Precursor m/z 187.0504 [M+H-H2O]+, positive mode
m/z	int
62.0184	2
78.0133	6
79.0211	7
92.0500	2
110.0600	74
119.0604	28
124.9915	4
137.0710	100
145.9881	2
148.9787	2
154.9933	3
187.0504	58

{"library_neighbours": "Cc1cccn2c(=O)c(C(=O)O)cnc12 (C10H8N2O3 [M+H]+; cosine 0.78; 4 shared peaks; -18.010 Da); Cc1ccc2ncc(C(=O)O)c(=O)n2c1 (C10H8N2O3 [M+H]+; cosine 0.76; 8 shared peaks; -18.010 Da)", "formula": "C10H8N2O3", "fragments": "119.0604 C7H7N2+", "smiles": "Cc1ccn2c(=O)c(C(=O)O)cnc2c1", "instrument": "Orbitrap ID-X", "collision_energy": "NCE 20"}
